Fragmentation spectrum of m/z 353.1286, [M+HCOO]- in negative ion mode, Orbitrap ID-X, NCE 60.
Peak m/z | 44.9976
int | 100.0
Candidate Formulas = C14H20N4O2S (-1.0 ppm), C8H19F3N4O5 (-1.2 ppm), C15H26Cl2O2 (-1.9 ppm), C13H24O6S (+3.4 ppm), C15H21N2O3P (+4.6 ppm); 16 CHNOPSFCl formulas within 5 ppm
Formula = C14H20N4O2S
Rdbe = 7
